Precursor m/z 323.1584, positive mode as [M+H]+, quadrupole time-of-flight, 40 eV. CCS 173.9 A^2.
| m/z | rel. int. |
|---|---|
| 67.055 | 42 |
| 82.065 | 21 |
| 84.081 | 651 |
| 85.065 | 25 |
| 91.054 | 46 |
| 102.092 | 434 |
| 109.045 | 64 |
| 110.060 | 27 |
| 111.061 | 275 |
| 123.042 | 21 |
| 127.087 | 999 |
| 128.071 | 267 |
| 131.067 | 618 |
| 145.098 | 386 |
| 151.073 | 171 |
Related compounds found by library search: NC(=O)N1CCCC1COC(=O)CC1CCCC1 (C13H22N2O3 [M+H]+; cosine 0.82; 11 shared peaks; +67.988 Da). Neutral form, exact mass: 322.1504. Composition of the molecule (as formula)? C14H21F3N2O3. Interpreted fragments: 145.098 C6H13N2O2+, 131.067 C7H9F2+, 127.087 C6H11N2O+, 102.092 C5H12NO+, 84.081 C5H10N+. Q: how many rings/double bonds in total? 4. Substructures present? ester; urea; pyrrolidine; trifluoromethyl. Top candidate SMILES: NC(=O)N1CCCC1COC(=O)C1CCCC(C(F)(F)F)C1. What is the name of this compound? (1-carbamoylpyrrolidin-2-yl)methyl 3-(trifluoromethyl)cyclohexane-1-carboxylate.
